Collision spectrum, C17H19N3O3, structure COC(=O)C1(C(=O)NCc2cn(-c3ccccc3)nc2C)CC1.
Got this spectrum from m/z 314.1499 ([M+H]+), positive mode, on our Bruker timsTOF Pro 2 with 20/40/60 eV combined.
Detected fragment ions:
above 30% of base peak	171.0922 [C11H11N2+], 314.1509 [C17H20N3O3+]
5-30%	159.0921 [C10H11N2+], 130.0654, 103.0546, 77.0388 [C6H5+], 127.0393 [C6H7O3+], 144.0810, 156.0679 [C10H8N2+]
below 5%	95.0129 [C5H3O2+], 104.0512, 143.0698, 214.0978 [C12H12N3O+], 118.0649
